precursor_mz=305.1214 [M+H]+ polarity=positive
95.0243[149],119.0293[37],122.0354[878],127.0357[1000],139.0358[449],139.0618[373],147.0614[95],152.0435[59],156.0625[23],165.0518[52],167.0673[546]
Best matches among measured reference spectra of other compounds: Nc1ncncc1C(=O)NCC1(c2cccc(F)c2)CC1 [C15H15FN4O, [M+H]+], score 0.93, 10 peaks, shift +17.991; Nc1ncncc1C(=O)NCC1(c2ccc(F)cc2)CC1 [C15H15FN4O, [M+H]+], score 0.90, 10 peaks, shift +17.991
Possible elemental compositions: C15H14F2N4O (+1.8 ppm), C14H19ClF2N2O (-4.2 ppm), C13H20O8 (-5.6 ppm), C11H23Cl2FN2O2 (+6.8 ppm); 45 CHNOPSFCl formulas within 10 ppm
Which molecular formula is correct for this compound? C15H14F2N4O
Q: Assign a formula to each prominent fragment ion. 167.0673 C10H9F2+; 127.0357 C7H5F2+; 122.0354 C5H4N3O+
Structure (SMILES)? Nc1ncncc1C(=O)NC1(c2ccc(F)cc2F)CCC1
Instrument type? Bruker timsTOF Pro 2
CE: 40 eV
Collision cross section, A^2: 172.1
